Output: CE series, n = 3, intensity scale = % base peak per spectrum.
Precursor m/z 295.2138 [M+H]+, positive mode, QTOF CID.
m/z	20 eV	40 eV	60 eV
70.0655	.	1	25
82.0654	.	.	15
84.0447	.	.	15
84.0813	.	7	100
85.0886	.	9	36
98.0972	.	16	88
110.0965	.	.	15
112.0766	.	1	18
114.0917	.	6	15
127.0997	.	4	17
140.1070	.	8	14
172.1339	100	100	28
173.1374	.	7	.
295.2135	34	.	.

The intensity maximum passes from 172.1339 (C9H18NO2+) at low energy to 84.0813 (C5H10N+) at high energy.
Which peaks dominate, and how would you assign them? 172.1339 C9H18NO2+; 140.1070 C8H14NO+; 114.0917 C6H12NO+; 112.0766 C6H10NO+; 110.0965 C7H12N+; 98.0972 C6H12N+; 85.0886 C5H11N+; 84.0813 C5H10N+. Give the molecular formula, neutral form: C15H26N4O2. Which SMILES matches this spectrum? COCC1CN(Cc2nnc(C3CC3)n2C)CC(C)(C)O1. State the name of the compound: 4-[(5-cyclopropyl-4-methyl-4H-1,2,4-triazol-3-yl)methyl]-6-(methoxymethyl)-2,2-dimethylmorpholine.
